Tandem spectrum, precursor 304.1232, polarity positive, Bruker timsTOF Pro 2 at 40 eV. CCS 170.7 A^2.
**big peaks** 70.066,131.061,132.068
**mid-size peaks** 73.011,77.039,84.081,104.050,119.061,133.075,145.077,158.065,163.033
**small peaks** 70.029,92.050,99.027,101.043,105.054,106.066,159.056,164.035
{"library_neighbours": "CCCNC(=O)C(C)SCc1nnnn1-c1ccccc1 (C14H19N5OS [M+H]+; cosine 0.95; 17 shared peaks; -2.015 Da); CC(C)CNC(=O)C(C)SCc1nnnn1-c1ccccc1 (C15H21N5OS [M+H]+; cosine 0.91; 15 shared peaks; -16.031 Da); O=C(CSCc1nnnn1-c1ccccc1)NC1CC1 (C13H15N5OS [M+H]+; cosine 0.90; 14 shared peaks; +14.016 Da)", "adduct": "[M+H]+", "formula": "C14H17N5OS", "fragments": "158.065 C7H12NOS+, 84.081 C5H10N+, 77.039 C6H5+, 73.011 C3H5S+, 70.066 C4H8N+", "smiles": "CC(SCc1nnnn1-c1ccccc1)C(=O)NCC=C"}
